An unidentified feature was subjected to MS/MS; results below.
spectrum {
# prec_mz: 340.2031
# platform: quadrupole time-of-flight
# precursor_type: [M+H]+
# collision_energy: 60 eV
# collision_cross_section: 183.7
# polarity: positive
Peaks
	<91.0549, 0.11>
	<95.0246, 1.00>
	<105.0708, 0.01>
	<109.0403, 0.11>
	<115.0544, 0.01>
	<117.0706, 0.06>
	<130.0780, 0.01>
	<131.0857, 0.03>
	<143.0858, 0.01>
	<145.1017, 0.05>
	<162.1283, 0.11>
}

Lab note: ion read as [M+H]+, so M = 340.2031 - 1.0073 = 339.1958 Da.
Mass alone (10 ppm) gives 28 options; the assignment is C20H25N3O2, error +3.4 ppm, RDBE 10.
Going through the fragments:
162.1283 C11H16N+, loss of C9H10N2O2
145.1017 C11H13+, loss of C9H13N3O2
131.0857 C10H11+, loss of C10H15N3O2
117.0706 C9H9+, loss of C11H17N3O2
109.0403 C5H5N2O+, loss of C15H21NO
95.0246 C4H3N2O+, loss of C16H23NO
91.0549 C7H7+, loss of C13H19N3O2; benzyl/tropylium
Structure: C1CC(n2nccc2C(=O)N2CCC(Cc3ccccc3)C2)CCO1 (C20H25N3O2).
